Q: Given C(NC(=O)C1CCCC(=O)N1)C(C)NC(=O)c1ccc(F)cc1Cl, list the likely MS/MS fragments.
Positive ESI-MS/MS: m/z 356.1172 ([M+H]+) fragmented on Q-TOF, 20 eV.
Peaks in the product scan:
[98.060 (Intensität 7); 156.986 (Intensität 26); 182.129 (Intensität 22); 183.113 (Intensität 17); 214.044 (Intensität 20); 231.071 (Intensität 47); 338.108 (Intensität 5); 356.117 (Intensität 100)]
CCS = 172.7
